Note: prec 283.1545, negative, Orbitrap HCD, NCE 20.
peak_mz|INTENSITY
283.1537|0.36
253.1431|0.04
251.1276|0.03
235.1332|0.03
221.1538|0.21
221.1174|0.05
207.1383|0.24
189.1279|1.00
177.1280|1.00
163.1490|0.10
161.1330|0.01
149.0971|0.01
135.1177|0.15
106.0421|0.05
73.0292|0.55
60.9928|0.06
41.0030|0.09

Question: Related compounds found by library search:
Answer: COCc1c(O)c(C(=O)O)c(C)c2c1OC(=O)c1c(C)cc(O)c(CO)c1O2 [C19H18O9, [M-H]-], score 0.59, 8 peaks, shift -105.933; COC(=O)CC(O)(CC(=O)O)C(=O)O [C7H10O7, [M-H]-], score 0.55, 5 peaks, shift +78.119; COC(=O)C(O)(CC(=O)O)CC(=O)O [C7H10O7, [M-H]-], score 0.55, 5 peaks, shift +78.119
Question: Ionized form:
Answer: [M-H]-
Question: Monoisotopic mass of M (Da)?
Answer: 284.1624
Question: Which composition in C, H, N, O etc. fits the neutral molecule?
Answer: C15H24O5
Question: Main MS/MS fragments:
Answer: 189.1279 C13H17O-, 177.1280 C12H17O-, 73.0292 C3H5O2-
Question: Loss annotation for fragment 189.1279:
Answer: C2H6O4
Question: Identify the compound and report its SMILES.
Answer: CCCC=CC=CC(CCC(=O)OC)C(CO)C(=O)O
